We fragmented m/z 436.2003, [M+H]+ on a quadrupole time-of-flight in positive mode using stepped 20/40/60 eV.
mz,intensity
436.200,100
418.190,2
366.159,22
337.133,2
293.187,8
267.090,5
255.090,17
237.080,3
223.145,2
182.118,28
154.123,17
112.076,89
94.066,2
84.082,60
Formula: C22H30ClN3O4
Molecular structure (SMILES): N1(C(=O)C2CCCN(C(=O)CCC)C2)CCC(C(=O)Nc2cc(Cl)ccc2O)CC1
